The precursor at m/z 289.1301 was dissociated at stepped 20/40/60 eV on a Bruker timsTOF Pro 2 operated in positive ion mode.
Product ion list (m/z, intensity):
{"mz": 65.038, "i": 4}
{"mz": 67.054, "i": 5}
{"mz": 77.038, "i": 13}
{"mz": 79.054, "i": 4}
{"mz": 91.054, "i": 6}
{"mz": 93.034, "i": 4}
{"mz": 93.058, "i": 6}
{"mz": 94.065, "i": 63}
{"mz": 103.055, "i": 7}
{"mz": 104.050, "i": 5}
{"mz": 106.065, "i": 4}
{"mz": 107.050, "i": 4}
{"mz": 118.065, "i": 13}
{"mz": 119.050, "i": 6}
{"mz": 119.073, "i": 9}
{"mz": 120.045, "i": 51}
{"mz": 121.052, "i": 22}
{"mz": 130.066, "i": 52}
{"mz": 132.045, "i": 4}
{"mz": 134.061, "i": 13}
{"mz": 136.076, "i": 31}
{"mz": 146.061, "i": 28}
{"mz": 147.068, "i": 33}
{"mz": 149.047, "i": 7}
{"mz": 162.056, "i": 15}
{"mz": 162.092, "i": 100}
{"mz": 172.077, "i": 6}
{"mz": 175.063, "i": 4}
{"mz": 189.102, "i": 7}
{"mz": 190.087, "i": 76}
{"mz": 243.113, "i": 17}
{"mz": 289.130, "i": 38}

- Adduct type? [M+H]+
- Predicted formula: C14H16N4O3
- Write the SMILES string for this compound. COc1ccccc1N1CCC(n2cc(CO)nn2)C1=O
